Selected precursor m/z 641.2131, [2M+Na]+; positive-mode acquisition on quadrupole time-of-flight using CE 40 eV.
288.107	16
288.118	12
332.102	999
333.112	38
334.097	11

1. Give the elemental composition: C17H15N3O3
